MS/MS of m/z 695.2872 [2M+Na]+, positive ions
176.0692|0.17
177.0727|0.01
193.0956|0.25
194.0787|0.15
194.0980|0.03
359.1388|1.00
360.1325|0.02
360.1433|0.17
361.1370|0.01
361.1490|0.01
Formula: C17H21FN2O4
Fragments: 194.0787 C8H13NNaO3+, 193.0956 C8H14N2NaO2+
Smiles: CC(NC(=O)CN1CCCCCC1=O)(C(=O)O)c1ccc(F)cc1
Name: 2-(4-fluorophenyl)-2-[2-(2-oxoazepan-1-yl)acetamido]propanoic acid
Instrument: Bruker timsTOF Pro 2
Collision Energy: stepped 20/40/60 eV
Ccs: 254.2
